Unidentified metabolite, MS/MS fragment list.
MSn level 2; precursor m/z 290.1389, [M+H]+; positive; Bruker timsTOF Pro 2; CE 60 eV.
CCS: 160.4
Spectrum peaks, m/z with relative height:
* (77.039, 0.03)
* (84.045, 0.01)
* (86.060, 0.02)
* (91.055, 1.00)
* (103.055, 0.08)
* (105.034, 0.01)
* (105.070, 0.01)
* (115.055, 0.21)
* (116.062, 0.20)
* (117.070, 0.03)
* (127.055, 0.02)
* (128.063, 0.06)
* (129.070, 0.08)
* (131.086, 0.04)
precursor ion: C16H20NO4+
fragments: 129.070 C10H9+; 116.062 C9H8+; 115.055 C9H7+; 103.055 C8H7+; 91.055 C7H7+
diagnostic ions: 91.055 = benzyl/tropylium; 77.039 = phenyl
formula: C16H19NO4
smiles: O=C(O)C1CN(C(=O)C2(Cc3ccccc3)CC2)CCO1
